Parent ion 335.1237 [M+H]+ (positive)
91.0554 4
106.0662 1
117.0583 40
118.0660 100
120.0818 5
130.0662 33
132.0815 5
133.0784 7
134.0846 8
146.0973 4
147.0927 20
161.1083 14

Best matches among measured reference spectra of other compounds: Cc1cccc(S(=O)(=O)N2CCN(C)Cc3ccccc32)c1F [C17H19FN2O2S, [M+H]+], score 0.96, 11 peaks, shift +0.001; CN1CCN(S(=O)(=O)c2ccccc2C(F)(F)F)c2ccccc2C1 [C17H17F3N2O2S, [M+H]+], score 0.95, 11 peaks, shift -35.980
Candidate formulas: C14H20F2N2O3S (+0.5 ppm), C17H16F6 (+2.4 ppm), C9H15F5N6O2 (-3.7 ppm), C17H19FN2O2S (+3.9 ppm); 76 CHNOPSFCl formulas within 10 ppm
Empirical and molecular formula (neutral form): C17H19FN2O2S
Canonical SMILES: Cc1c(F)cccc1S(=O)(=O)N1CCN(C)Cc2ccccc21
Instrument: Bruker timsTOF Pro 2
CE: 40 eV
